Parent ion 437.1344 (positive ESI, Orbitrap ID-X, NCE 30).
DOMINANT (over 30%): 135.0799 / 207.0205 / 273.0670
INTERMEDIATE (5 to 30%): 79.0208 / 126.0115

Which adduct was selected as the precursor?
[M+H]+
Composition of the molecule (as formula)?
C22H25ClO7
Q: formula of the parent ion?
C22H26ClO7+
What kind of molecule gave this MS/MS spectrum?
Benzene and substituted derivatives / Diphenylmethanes
Candidate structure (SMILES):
CCOc1ccc(Cc2cc(C34OCC(CO)(O3)C(O)C(O)C4O)ccc2Cl)cc1
Chemical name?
Ertugliflozin
